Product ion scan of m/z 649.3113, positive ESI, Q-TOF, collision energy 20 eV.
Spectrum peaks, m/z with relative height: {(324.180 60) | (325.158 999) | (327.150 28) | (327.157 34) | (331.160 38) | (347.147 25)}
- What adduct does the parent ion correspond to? [2M+H]+
- Monoisotopic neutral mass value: 324.1508
- State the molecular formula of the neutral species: C16H24N2O3S
- What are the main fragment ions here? 325.158 C16H25N2O3S+
